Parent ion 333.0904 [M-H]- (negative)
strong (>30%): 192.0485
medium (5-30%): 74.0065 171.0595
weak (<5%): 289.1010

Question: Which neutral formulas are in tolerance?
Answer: C11H19ClN6O2S (-0.6 ppm), C11H18F4N2O3S (+0.7 ppm), C15H20ClFO5 (-2.0 ppm), C16H18N2O4S (-3.1 ppm), C8H20ClFN6O3S (-4.0 ppm); 43 CHNOPSFCl formulas within 5 ppm
Question: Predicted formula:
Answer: C16H18N2O4S
Question: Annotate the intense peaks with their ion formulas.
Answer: 192.0485 C10H10NOS-, 171.0595 C7H11N2OS-, 74.0065 C2H4NS-
Question: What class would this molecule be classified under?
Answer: Carboxylic acids and derivatives / Amino acids, peptides, and analogues
Question: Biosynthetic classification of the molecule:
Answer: Amino acids and Peptides; β-lactams
Question: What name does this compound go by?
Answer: penicillin g
Question: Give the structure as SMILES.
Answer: N12C(=O)C(NC(=O)Cc3ccccc3)C1SC(C)(C)C2C(=O)O
Question: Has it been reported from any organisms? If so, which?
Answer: Penicillium chrysogenum, Penicillium rubrum
Question: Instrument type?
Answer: Orbitrap ID-X
Question: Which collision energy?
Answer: 15% (normalized)
